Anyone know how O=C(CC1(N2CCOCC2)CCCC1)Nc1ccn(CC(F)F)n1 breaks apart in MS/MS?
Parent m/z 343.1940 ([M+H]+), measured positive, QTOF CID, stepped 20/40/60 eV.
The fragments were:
large: 154.1233 [C9H16NO+]
medium: 88.0757 [C4H10NO+],148.0685 [C5H8F2N3+],174.0480 [C6H6F2N3O+],343.1944 [C16H25F2N4O2+]
small: 154.0417,256.1258 [C12H16F2N3O+]
